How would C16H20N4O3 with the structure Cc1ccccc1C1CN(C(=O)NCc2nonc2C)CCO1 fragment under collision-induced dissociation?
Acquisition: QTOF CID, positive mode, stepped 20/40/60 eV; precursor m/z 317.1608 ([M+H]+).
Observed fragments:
91.0547 <8> [C7H7+] 105.0703 <10> [C8H9+] 115.0547 <10> [C9H7+] 116.0620 <6> [C9H8+] 117.0680 <17> 119.0860 <5> [C9H11+] 128.0626 <6> [C10H8+] 130.0658 <7> [C9H8N+] 131.0727 <4> [C9H9N+] 132.0815 <7> [C9H10N+] 133.0896 <12> [C9H11N+] 134.0965 <6> [C9H12N+] 144.0814 <5> [C10H10N+] 158.0970 <5> [C11H12N+] 160.1126 <6> [C11H14N+] 176.1078 <4> [C11H14NO+] 178.1235 <100> [C11H16NO+] 204.1026 <9> [C12H14NO2+] 233.1291 <4> [C13H17N2O2+] 317.1615 <15> [C16H21N4O3+]
